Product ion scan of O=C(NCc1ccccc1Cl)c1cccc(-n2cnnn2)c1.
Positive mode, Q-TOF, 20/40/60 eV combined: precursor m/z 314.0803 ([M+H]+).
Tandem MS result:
Intense (30-100%): 125.0159, 314.0806
Moderate (5-30%): 89.0387, 98.9999, 119.0611, 175.0309
Faint (0-5%): 92.0493, 145.0404, 200.0276, 271.0643
Ion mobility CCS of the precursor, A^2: 184.2
